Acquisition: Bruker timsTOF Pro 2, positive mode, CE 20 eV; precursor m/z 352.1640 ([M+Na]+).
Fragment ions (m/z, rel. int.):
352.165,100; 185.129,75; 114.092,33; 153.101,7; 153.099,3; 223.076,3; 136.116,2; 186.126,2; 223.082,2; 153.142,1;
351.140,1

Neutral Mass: 329.1739
Precursor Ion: C18H23N3NaO3+
Fragments: 185.129 C9H17N2O2+; 153.101 C8H13N2O+; 114.092 C6H12NO+
Formula: C18H23N3O3
Rdbe: 9
Groups: amide; methoxy; tertiary amine; benzene ring; pyrrolidine
Smiles: N1(Cc2cc(-c3ccccc3)on2)CCCC1(COC)C(=O)NC
